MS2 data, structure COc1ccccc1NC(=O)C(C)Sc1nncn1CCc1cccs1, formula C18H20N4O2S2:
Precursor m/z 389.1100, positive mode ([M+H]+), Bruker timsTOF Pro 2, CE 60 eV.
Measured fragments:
# low
105.0702 108.0446 [C6H6NO+] 123.0681 135.0679
# mid
67.0548 [C5H7+] 77.0392 [C6H5+] 120.0447 [C7H6NO+] 121.0523 150.0915 [C9H12NO+]
# high
111.0266 [C6H7S+]
Ion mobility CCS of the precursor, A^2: 191.7
